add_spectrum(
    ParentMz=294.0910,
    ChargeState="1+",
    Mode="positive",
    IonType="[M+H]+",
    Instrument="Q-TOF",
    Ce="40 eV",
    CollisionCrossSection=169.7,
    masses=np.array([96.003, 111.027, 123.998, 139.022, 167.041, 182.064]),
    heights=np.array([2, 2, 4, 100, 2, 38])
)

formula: C13H15N3O3S
smiles: CCc1ccc(C(=O)NCCn2cnc(C(=O)O)c2)s1
